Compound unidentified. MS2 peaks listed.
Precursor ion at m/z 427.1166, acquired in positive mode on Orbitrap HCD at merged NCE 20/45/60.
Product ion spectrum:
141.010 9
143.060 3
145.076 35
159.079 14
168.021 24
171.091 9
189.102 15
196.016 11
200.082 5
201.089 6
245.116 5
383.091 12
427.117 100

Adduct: [M+H]+
Formula: C21H19ClN4O4
Groups: lactam, aniline nitrogen, benzene ring, morpholine, aryl chloride
Smiles: O=C1COc2ccc(Cl)cc2N1Cc1nc(-c2ccc(N3CCOCC3)cc2)no1
Name: 6-CHLORO-4-({3-[4-(MORPHOLIN-4-YL)PHENYL]-1,2,4-OXADIAZOL-5-YL}METHYL)-3,4-DIHYDRO-2H-1,4-BENZOXAZIN-3-ONE
